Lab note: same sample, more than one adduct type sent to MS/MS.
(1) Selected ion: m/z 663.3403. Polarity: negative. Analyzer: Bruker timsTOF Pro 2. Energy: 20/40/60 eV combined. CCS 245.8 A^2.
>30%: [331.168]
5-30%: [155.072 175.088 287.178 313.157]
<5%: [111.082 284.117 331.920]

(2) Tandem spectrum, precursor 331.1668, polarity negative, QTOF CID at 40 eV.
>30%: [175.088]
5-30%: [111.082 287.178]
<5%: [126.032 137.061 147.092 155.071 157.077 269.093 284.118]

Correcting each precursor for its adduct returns 332.1738 from 663.3403 as [2M-H]-, 332.1741 from 331.1668 as [M-H]-.
Formula	C18H24N2O4
Fragments	from the [M-H]- precursor, 287.178 C17H23N2O2-, 175.088 C10H11N2O-, 157.077 C10H9N2-, 147.092 C9H11N2-, 111.082 C7H11O-
Smiles	CCC(CC)(CC(=O)Nc1cccc(N2CCCC2=O)c1)C(=O)O
Name	2,2-diethyl-3-{[3-(2-oxopyrrolidin-1-yl)phenyl]carbamoyl}propanoic acid
